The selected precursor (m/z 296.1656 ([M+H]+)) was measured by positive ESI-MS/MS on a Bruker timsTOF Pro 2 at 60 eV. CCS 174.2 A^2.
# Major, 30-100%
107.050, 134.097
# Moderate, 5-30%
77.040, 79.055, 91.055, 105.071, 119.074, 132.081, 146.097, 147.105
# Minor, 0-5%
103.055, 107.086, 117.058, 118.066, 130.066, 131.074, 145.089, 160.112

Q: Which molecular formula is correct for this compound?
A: C19H21NO2
Q: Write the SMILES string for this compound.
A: Cc1cc(C)c2c(c1)N(C(=O)Cc1ccc(O)cc1)CCC2
